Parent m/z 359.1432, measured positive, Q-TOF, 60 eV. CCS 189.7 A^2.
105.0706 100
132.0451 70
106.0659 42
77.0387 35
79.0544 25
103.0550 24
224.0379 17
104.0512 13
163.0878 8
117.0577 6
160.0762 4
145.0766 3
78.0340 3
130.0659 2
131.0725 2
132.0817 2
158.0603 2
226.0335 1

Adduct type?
[M+H]+
Possible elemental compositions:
C19H20ClFN4 (-0.4 ppm), C19H22N2O3S (+2.3 ppm), C9H20F2N8O3S (+3.4 ppm), C16H21ClF2N4O (-3.6 ppm); 90 CHNOPSFCl formulas within 10 ppm
What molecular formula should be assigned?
C19H22N2O3S
Major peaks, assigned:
224.0379 C10H10NO3S+, 163.0878 C9H11N2O+, 132.0451 C8H6NO+, 106.0659 C7H8N+, 105.0706 C8H9+, 103.0550 C8H7+, 79.0544 C6H7+, 77.0387 C6H5+
Which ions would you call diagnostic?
77.0387 = phenyl
What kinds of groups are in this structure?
amide, aniline nitrogen, sulfonamide, benzene ring
Q: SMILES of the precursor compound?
CC(c1ccccc1)N(C)C(=O)c1ccc(N2CCCS2(=O)=O)cc1
